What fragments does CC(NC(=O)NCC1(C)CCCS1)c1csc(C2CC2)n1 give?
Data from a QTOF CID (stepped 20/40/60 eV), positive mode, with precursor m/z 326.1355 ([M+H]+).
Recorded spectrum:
m/z (Th) | Intensity
:-: | :-:
85.012 | 0.08
115.059 | 0.13
124.022 | 0.02
152.054 | 1.00
169.080 | 0.13
195.059 | 0.13
326.136 | 0.10
